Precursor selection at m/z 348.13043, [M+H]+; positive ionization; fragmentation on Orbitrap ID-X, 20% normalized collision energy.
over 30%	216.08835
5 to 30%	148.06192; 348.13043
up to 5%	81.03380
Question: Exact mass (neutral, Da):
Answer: 347.1230
Question: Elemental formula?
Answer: C15H17N5O5
Question: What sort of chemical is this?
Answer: Nucleosides, nucleotides, and analogues / Purine nucleosides
Question: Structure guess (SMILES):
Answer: OCC1OC(n2cnc3c(NCc4ccco4)ncnc32)C(O)C1O
Question: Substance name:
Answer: Kinetin riboside
